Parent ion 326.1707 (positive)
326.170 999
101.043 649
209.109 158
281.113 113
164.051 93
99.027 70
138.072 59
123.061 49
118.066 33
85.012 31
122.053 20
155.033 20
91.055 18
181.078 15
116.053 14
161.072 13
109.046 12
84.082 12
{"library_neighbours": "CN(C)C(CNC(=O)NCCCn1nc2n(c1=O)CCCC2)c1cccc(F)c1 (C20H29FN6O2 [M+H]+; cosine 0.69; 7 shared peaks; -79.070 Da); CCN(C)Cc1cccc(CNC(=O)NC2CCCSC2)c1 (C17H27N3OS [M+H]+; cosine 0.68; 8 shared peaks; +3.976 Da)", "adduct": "[M+H]+", "formula": "C16H24FN3OS", "smiles": "CN(C)Cc1cc(CNC(=O)NC2CCCSC2)ccc1F", "name": "3-({3-[(dimethylamino)methyl]-4-fluorophenyl}methyl)-1-(thian-3-yl)urea", "instrument": "Bruker timsTOF Pro 2", "collision_energy": "20/40/60 eV combined", "ccs": "174.2"}
